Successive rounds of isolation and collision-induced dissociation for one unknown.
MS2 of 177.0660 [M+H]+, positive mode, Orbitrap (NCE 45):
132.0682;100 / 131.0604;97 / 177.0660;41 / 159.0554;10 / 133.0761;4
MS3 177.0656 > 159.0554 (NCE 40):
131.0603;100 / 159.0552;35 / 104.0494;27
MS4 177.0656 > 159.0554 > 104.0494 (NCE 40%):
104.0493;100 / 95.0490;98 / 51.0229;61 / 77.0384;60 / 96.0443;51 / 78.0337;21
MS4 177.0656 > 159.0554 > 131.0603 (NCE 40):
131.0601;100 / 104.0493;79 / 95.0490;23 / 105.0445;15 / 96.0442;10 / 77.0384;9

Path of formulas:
C9H9N2O2+ -(H2O)-> C9H7N2O+ -(C2HNO)-> C7H6N+
C9H9N2O2+ -(H2O)-> C9H7N2O+ -(CO)-> C8H7N2+
Give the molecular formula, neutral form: C9H8N2O2
Which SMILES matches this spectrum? C(C(=O)O)c1c[nH]c2cnccc12
